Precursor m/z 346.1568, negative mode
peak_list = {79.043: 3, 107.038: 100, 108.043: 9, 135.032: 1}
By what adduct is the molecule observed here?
[M-H]-
Which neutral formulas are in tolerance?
C21H21N3O2 (+2.0 ppm), C11H27FN3O6P (+5.5 ppm), C16H21F4N3O (+5.8 ppm), C18H25N3O2S (-7.7 ppm); 52 CHNOPSFCl formulas within 10 ppm
Molecular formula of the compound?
C21H21N3O2
Determine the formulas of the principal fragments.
107.038 C6H5NO-, 79.043 C5H5N-
Enter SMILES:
Cc1ccc(CC(NC(=O)c2c[nH]c(C)cc2=O)c2cccnc2)cc1
Which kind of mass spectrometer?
Bruker timsTOF Pro 2
Collision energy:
60 eV
Collision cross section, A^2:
189.4
